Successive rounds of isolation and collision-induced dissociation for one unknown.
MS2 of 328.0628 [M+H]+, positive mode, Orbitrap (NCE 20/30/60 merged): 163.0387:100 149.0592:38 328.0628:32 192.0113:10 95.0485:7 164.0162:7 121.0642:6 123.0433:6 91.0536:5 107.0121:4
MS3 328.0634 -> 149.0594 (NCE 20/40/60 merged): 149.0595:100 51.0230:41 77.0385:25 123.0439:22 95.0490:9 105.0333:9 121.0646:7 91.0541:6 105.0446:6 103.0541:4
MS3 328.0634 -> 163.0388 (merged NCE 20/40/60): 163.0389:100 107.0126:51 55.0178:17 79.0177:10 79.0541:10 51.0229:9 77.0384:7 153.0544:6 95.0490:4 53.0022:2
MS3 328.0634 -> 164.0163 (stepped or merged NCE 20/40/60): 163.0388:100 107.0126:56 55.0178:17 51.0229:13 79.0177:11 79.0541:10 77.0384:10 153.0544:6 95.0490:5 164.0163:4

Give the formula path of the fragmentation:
C17H14NO4S+ -(C8H5NO2S)-> C9H9O2+
C17H14NO4S+ -(C8H7NOS)-> C9H7O3+
C17H14NO4S+ -(C9H8O3)-> C8H6NOS+
Formula	C17H13NO4S
Smiles	O=C(CSc1nc2ccccc2o1)c1ccc2c(c1)OCCO2
